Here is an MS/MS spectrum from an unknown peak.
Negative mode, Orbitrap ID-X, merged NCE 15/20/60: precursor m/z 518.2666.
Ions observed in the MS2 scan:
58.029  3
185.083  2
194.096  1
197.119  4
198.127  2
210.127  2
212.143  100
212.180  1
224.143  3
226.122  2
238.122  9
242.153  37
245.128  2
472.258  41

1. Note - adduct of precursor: [M+HCOO]-
2. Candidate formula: C29H35N3O3
3. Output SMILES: CCc1cccc2c3c([nH]c12)C(CC)(CC(=O)NCC1CC(=O)N(Cc2ccccc2)C1)OCC3
